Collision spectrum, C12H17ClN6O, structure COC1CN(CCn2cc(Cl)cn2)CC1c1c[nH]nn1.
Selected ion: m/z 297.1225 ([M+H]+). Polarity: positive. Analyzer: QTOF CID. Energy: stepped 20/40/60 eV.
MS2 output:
80.0499 (0.273) C5H6N+
82.0654 (0.097) C5H8N+
92.0501 (0.130) C6H6N+
93.0573 (0.118) C6H7N+
94.0657 (0.148) C6H8N+
106.0656 (0.113) C7H8N+
107.0633 (0.133)
108.0688 (0.295) C6H8N2+
112.0763 (0.149) C6H10NO+
118.0657 (0.117)
135.0926 (0.161)
163.0986 (0.197) C8H11N4+
167.1184 (0.117)
195.1246 (0.860) C9H15N4O+
211.0747 (0.169)
297.1227 (1.000) C12H18ClN6O+
CCS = 165.8
